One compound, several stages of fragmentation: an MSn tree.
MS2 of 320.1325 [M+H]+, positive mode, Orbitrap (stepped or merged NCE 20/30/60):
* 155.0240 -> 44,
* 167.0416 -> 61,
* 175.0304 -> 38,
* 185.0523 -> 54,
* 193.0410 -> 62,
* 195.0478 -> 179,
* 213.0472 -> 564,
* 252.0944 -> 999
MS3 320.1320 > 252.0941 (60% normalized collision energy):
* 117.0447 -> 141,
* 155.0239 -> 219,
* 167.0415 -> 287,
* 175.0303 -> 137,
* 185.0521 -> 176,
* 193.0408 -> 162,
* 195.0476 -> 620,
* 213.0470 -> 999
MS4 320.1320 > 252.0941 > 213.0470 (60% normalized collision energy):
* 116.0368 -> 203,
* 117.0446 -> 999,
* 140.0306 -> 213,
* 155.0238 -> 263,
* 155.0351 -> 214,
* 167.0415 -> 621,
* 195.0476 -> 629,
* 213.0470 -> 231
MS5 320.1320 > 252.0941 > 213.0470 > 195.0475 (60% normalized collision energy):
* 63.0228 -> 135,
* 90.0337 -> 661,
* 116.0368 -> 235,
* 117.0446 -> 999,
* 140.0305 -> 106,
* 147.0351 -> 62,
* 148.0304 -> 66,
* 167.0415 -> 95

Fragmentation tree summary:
C15H16F2N5O+ -(C3H4N2)-> C12H12F2N3O+ -(FH6N)-> C12H6FN2O+
formula: C15H15F2N5O
smiles: CN(CCn1cccn1)C(=O)c1cccc2[nH]c(C(F)F)nc12
